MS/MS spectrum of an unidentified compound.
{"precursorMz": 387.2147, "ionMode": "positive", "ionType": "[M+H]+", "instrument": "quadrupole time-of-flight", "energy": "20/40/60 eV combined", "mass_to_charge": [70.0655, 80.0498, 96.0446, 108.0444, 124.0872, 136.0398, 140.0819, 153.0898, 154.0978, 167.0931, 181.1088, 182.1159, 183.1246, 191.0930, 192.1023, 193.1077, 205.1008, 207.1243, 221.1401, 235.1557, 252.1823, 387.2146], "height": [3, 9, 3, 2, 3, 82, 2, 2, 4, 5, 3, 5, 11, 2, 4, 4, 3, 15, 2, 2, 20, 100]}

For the [M+H]+ case the neutral comes to 387.2147 - 1.0073 = 386.2074 Da.
71 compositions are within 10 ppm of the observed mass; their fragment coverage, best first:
C19H26N6O3 +2.0 ppm, 100%
C19H34N2O2S2 +3.2 ppm, 100%
C13H27N10O2P +4.7 ppm, 100%
C16H27FN6O4 -0.9 ppm, 98%
C17H31N4O4P -2.2 ppm, 98%
Result: C19H26N6O3 (+2.0 ppm, RDBE 10). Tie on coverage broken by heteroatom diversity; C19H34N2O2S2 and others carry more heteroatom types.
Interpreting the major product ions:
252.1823 C12H22N5O+, loss of C7H5NO2
207.1243 C10H15N4O+, loss of C9H12N2O2
193.1077 C9H13N4O+, loss of C10H14N2O2
183.1246 C8H15N4O+, loss of C11H12N2O2
181.1088 C8H13N4O+, loss of C11H14N2O2
167.0931 C7H11N4O+, loss of C12H16N2O2
154.0978 C7H12N3O+, loss of C12H15N3O2
136.0398 C7H6NO2+, loss of C12H21N5O
80.0498 C5H6N+, loss of C14H21N5O3
Result: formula C19H26N6O3, SMILES Cc1ccnc(O)c1C(=O)N1CCC(N(C)Cc2cc(=O)[nH]c(N(C)C)n2)C1
